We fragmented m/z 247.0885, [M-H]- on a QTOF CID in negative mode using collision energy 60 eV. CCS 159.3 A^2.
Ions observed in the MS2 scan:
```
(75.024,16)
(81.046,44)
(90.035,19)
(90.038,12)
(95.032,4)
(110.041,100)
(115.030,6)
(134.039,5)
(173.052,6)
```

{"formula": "C13H13FN2O2", "rdbe": "8", "groups": "carboxylic acid; benzene ring; pyrazole; aryl fluoride", "smiles": "n1cc(C(=O)O)c(CCC)n1-c1cccc(F)c1"}
